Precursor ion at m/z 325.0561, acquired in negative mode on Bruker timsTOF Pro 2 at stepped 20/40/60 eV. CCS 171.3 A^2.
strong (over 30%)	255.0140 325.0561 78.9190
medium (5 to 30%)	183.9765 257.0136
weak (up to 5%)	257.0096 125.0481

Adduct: [M-H]-
Formula: C14H19BrN2O2
Smiles: Cc1cc(Br)ccc1NC(=O)CN(C)C(=O)C(C)C
Name: N-{[(4-bromo-2-methylphenyl)carbamoyl]methyl}-N,2-dimethylpropanamide
